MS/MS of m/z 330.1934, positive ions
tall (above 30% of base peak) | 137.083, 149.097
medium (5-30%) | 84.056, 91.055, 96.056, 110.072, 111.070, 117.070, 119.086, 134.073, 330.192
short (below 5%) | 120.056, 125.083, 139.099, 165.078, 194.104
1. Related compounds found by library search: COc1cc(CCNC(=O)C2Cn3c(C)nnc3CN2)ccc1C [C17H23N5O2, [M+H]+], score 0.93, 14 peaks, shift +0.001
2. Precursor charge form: [M+H]+
3. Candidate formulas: C12H26F3N5S (+0.1 ppm), C17H23N5O2 (+2.9 ppm), C12H23F4N5O (+6.8 ppm), C10H28FN7S2 (+9.0 ppm); 25 CHNOPSFCl formulas within 10 ppm
4. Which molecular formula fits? C17H23N5O2
5. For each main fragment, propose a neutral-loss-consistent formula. 149.097 C10H13O+, 137.083 C6H9N4+, 134.073 C7H8N3+, 119.086 C9H11+, 96.056 C4H6N3+
6. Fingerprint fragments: 91.055 = benzyl/tropylium
7. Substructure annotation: amide; methoxy; secondary amine; benzene ring
8. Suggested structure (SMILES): c1(OC)ccc(C)cc1CCNC(=O)C1Cn2c(C)nnc2CN1
9. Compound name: N-[2-(2-methoxy-5-methylphenyl)ethyl]-3-methyl-5H,6H,7H,8H-[1,2,4]triazolo[4,3-a]pyrazine-6-carboxamide
10. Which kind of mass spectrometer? Bruker timsTOF Pro 2
11. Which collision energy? 40 eV
12. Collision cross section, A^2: 171.1
